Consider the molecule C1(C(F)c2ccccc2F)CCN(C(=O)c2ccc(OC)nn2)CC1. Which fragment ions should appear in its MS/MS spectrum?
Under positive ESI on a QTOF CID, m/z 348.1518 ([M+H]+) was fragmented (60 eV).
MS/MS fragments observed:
109.0416(100%); 81.0455(37%); 137.0351(32%); 82.0296(22%); 83.0264(18%); 94.0168(13%); 127.0530(7%); 146.0530(6%); 147.0608(6%); 81.0342(5%); 94.0056(3%); 133.0457(3%); 66.0111(3%); 160.0682(3%); 127.0356(3%); 159.0613(2%)
CCS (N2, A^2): 184.3
